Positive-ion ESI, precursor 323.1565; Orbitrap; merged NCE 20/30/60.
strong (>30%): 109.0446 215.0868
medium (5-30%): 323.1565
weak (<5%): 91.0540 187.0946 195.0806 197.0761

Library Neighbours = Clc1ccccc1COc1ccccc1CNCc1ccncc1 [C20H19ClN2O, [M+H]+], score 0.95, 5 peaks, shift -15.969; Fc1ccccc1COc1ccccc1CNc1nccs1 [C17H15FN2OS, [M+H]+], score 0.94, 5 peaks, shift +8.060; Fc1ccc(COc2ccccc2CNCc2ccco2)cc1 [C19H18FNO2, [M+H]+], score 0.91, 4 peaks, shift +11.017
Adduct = [M+H]+
Neutral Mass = 322.1481
Candidate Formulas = C8H22F3N6O2P (-0.5 ppm), C22H23Cl (+1.2 ppm), C20H19FN2O (+3.4 ppm), C10H17F3N8O (+4.6 ppm); 21 CHNOPSFCl formulas within 5 ppm
Formula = C20H19FN2O
Fragments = 215.0868 C14H12FO+; 109.0446 C7H6F+
Diagnostic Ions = 109.0446 = fluorobenzyl
Smiles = c1ccc(F)c(COc2ccccc2CNCc2cccnc2)c1
